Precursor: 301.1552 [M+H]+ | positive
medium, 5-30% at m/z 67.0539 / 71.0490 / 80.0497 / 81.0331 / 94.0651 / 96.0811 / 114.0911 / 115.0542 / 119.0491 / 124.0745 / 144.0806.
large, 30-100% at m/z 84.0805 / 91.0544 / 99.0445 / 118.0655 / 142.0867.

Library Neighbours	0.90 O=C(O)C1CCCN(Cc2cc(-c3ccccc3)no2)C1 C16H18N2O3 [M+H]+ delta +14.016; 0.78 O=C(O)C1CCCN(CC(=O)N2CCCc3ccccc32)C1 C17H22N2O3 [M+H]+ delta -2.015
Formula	C17H20N2O3
Diagnostic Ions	84.0805 = tetrahydropyridinium (piperidine type)
Smiles	Cc1ccc(-c2cc(CN3CCCC(C(=O)O)C3)on2)cc1
Instrument	Bruker timsTOF Pro 2
Collision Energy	60 eV
Ccs	179.6
